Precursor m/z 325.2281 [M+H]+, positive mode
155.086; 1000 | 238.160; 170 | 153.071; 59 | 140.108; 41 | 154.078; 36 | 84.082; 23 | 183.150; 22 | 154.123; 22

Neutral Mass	324.2202
Formula	C21H28N2O
Fragments	238.160 C17H20N+; 155.086 C12H11+; 154.078 C12H10+; 153.071 C12H9+; 140.108 C8H14NO+
Smiles	CC(C)C(=O)NC1CCN(CCc2ccc3ccccc3c2)CC1
Instrument	Bruker timsTOF Pro 2
Collision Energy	40 eV
Ccs	176.8
